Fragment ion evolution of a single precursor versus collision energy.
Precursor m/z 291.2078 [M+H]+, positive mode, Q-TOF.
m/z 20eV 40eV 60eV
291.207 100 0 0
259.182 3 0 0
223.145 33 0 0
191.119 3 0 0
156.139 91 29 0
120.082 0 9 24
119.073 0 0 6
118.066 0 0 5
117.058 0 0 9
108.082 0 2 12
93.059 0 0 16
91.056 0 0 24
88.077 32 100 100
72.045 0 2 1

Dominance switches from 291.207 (C17H27N2O2+) to 88.077 (C4H10NO+) across the collision energy range.
Peak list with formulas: 223.145 C12H19N2O2+, 156.139 C9H18NO+, 120.082 C8H10N+, 108.082 C7H10N+, 93.059 C6H7N+, 91.056 C7H7+, 88.077 C4H10NO+. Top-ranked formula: C17H26N2O2. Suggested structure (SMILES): COCCN(CC(=O)Nc1ccccc1C)C1CCCC1.
